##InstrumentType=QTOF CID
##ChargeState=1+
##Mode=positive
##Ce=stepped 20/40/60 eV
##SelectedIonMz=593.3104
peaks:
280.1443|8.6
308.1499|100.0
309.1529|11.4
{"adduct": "[2M+Na]+", "neutral_mass": "285.1590", "formula": "C15H19N5O"}
